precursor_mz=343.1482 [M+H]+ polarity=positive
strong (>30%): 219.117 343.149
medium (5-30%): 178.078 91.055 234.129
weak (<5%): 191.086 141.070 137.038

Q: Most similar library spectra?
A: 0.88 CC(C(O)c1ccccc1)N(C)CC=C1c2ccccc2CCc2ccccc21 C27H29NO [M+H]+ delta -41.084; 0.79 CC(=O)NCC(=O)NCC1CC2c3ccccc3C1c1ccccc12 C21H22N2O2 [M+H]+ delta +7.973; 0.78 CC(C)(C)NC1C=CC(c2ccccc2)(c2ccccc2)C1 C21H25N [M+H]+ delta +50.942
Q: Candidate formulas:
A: C19H22N2O2S (+2.1 ppm), C14H20F2N6S (-8.5 ppm), C11H20F6N2O3 (+9.1 ppm); 66 CHNOPSFCl formulas within 10 ppm
Q: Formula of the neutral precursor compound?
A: C19H22N2O2S
Q: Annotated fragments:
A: 234.129 C17H16N+; 219.117 C17H15+; 191.086 C15H11+; 178.078 C14H10+; 91.055 C7H7+
Q: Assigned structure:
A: CN(C)S(=O)(=O)NCC1CC2c3ccccc3C1c1ccccc12
Q: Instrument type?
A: Bruker timsTOF Pro 2
Q: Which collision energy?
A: 20 eV
Q: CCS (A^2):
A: 175.7
